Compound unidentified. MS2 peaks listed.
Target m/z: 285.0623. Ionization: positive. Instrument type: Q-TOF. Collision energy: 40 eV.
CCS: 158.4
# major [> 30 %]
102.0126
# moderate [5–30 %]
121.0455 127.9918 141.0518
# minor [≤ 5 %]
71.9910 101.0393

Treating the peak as [M+H]+ leaves a neutral of 285.0623 - 1.0073 = 284.0550 Da.
Accurate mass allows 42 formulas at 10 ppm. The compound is C11H10F2N4OS (+2.4 ppm, 8 rings plus double bonds).
Peak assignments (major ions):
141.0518 C8H7F2+, loss of C3H4N4OS
127.9918 C3H2N3OS+, loss of C8H9F2N
102.0126 C2H4N3S+, loss of C9H7F2NO
Suggested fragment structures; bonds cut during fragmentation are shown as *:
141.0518 *CCc1cc(F)cc(F)c1
127.9918 *C(=O)Nc1cnns1
102.0126 *Nc1cnns1
Conclusion: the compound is O=C(NCCc1cc(F)cc(F)c1)Nc1cnns1, formula C11H10F2N4OS.
